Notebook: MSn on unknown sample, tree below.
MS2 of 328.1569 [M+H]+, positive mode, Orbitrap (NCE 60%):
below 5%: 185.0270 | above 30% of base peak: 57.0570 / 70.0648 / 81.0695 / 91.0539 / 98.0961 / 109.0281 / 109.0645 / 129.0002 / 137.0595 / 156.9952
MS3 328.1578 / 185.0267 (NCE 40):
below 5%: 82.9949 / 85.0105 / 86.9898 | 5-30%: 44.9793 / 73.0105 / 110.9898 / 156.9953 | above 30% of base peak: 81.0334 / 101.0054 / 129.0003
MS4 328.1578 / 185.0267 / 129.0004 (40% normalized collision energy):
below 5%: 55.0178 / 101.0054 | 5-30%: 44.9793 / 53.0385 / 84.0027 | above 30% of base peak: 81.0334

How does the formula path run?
C16H26NO4S+, minus C8H17NO gives C8H9O3S+, minus C3H4O gives C5H5O2S+
- From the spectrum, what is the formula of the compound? C16H25NO4S
- Which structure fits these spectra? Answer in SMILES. C1CCCN(S(=O)(=O)c2cc(OCC)ccc2OCC)CC1
